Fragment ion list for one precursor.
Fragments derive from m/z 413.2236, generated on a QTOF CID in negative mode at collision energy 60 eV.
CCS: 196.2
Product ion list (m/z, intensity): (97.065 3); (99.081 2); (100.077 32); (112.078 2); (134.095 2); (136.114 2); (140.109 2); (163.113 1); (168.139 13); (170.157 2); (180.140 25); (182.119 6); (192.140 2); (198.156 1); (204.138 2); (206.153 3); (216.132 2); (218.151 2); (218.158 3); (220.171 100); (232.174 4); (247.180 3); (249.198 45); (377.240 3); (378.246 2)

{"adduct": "[M+Cl]-", "neutral_mass": "378.2519", "formula": "C21H34N2O4", "rdbe": "6", "name": "1-[1-(2-methylbutanoyl)piperidine-3-carbonyl]-decahydroquinoline-4-carboxylic acid", "smiles": "CCC(C)C(=O)N1CCCC(C(=O)N2CCC(C(=O)O)C3CCCCC32)C1"}
